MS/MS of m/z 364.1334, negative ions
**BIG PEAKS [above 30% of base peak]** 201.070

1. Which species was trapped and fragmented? [M-H]-
2. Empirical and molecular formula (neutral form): C17H23N3O4S
3. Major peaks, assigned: 201.070 C8H13N2O2S-
4. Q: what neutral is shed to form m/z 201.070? C9H9NO2
5. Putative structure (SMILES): CCc1nn(C)c(CC)c1S(=O)(=O)NC(C(=O)O)c1cccc(C)c1
6. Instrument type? Orbitrap ID-X
7. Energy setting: 20% (normalized)
